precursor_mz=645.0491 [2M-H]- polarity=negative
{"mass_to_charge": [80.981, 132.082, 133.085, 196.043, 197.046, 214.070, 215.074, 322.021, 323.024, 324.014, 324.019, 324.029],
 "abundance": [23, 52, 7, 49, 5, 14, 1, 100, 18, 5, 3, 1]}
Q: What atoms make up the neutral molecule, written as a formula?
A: C14H13NO4S2
Q: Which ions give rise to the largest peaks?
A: 322.021 C14H12NO4S2-, 196.043 C9H10NO2S-, 132.082 C9H10N-, 80.981 C4HS-
Q: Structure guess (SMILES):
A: CC1CN(S(=O)(=O)c2cc(C(=O)O)cs2)c2ccccc21
Q: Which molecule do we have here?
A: 5-[(3-methyl-2,3-dihydro-1H-indol-1-yl)sulfonyl]thiophene-3-carboxylic acid
Q: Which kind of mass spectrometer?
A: Bruker timsTOF Pro 2
Q: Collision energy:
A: 20/40/60 eV combined
Q: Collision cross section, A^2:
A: 229.4
